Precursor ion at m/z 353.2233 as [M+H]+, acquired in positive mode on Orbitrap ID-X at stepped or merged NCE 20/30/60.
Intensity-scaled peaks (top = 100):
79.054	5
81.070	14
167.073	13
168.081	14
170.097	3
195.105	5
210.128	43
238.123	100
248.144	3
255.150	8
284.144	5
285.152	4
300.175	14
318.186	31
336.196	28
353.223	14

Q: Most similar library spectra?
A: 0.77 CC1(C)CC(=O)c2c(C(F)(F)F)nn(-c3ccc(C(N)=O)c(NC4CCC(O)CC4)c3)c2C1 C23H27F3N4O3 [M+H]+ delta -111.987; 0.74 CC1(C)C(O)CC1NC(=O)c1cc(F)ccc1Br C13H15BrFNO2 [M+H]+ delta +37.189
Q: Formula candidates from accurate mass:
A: C16H34Cl2N4 (-0.1 ppm), C19H29FN2O3 (-0.6 ppm), C14H30ClFN6O (+1.9 ppm), C22H28N2O2 (+2.7 ppm), C19H32ClF3 (+4.4 ppm); 15 CHNOPSFCl formulas within 5 ppm
Q: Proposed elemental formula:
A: C22H28N2O2
Q: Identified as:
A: Grp94 Inhibitor-1
Q: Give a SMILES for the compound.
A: C1CC(O)CCC1Nc1ccc(-c2ccc(C(C)C)cc2)cc1C(N)=O
